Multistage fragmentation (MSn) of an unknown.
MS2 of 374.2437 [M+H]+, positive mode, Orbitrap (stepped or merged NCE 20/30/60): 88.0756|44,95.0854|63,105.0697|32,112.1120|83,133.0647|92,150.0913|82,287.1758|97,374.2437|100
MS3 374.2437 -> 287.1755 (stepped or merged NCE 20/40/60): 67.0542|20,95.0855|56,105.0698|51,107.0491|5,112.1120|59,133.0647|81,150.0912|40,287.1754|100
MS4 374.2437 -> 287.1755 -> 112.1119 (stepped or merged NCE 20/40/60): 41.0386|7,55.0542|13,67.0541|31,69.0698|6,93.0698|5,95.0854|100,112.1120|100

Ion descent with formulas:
C21H32N3O3+ -(C4H9NO)-> C17H23N2O2+ -(C10H9NO2)-> C7H14N+
{"formula": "C21H31N3O3", "smiles": "O=C(NCC1(N2CCOCC2)CCCCC1)NC1COc2ccccc2C1"}
